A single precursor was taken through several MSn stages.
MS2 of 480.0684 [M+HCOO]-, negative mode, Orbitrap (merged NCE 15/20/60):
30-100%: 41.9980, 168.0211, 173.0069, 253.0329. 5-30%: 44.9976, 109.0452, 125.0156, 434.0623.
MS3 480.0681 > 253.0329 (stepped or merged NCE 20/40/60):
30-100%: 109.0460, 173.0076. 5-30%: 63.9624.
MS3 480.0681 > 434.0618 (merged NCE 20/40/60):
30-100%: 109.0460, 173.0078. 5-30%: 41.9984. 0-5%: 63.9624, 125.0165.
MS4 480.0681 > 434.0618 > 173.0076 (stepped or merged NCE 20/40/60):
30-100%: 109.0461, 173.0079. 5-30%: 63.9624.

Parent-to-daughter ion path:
C22H20ClFNO6S- -(CH2O2)-> C21H18ClFNO4S- -(C14H12ClNO2)-> C7H6FO2S-
Formula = C21H19ClFNO4S
Smiles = Cc1cc(S(=O)(=O)C(CNC(=O)Cc2ccc(Cl)cc2)c2ccco2)ccc1F
